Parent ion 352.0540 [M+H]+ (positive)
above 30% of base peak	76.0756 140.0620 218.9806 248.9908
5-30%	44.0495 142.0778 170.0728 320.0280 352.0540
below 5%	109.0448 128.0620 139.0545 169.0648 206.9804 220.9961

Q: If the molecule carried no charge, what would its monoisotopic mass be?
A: 351.0470
Q: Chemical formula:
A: C16H18BrNO3
Q: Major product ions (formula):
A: 248.9908 C12H10BrO+; 140.0620 C11H8+; 76.0756 C3H10NO+
Q: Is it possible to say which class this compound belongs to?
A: Naphthalenes
Q: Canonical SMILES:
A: COCCNC(=O)Cc1c(OC)ccc2cc(Br)ccc12
Q: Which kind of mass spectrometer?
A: Orbitrap ID-X
Q: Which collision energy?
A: NCE 20/30/60 merged
